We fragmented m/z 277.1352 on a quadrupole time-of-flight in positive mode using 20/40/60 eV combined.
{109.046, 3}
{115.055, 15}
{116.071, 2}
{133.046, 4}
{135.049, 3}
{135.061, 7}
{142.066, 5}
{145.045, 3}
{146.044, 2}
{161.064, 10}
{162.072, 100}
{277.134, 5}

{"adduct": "[M+H]+", "candidate_formulas": "C7H19ClF2N6O (+0.8 ppm), C15H17FN2O2 (+1.9 ppm), C12H21ClF4 (+4.1 ppm), C15H20N2OS (-6.2 ppm); 18 CHNOPSFCl formulas within 10 ppm", "formula": "C15H17FN2O2", "precursor_ion": "C15H18FN2O2+", "smiles": "O=C(NCCc1c[nH]c2cc(F)ccc12)C1CCOC1", "name": "N-[2-(6-fluoro-1H-indol-3-yl)ethyl]oxolane-3-carboxamide"}
